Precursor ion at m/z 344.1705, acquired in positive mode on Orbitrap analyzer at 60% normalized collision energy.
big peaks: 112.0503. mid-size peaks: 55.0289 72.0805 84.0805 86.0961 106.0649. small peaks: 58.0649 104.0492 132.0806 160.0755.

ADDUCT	[M+H]+
NEUTRAL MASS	343.1644
FORMULA	C17H21N5O3
FRAGMENTS	112.0503 C4H6N3O+, 106.0649 C7H8N+, 72.0805 C4H10N+
RDBE	10
GROUPS	amide; lactam; benzene ring
SMILES	CCN(C(=O)Cn1ncn(C)c1=O)C1CCN(c2ccccc2)C1=O
